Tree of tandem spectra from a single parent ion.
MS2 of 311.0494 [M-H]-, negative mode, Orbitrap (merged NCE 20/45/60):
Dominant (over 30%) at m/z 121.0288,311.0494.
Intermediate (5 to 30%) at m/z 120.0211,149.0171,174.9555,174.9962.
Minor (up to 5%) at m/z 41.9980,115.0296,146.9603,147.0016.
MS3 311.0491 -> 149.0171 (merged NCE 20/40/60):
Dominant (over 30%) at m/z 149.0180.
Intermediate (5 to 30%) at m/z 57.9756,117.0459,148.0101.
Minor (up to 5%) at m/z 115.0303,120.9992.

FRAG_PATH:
C16H11N2O3S- -(C9H6O3)-> C7H5N2S-
- Composition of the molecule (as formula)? C16H12N2O3S
- Identify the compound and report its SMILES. s1cnc2cc(NC(=O)c3ccc(C(=O)OC)cc3)ccc12
